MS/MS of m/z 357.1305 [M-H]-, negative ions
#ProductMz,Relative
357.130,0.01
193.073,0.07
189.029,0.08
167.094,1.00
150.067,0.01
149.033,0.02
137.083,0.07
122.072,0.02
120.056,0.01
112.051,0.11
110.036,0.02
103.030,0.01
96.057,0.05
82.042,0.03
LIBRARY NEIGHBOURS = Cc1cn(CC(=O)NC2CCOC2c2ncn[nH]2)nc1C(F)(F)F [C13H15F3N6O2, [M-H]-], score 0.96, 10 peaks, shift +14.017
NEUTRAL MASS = 358.1365
FORMULA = C14H17F3N6O2
FRAGMENTS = 193.073 C8H9N4O2-; 189.029 C7H4F3N2O-; 167.094 C7H11N4O-; 137.083 C6H9N4-; 112.051 C4H6N3O-
SMILES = Cc1n[nH]c(C2OCCC2NC(=O)Cn2cc(C)c(C(F)(F)F)n2)n1
INSTRUMENT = Bruker timsTOF Pro 2
COLLISION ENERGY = 40 eV
CCS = 177.0
